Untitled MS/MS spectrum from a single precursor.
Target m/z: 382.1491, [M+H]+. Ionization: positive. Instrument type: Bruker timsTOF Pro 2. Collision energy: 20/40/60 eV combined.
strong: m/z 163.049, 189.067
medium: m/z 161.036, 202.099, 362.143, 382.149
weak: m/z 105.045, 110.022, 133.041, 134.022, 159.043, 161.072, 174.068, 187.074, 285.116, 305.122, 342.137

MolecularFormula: C17H18F3N5O2
What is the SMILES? CN(Cc1cn(C)nc1C(F)(F)F)C(=O)c1ccc2c(c1)[nH]c(=O)n2CC
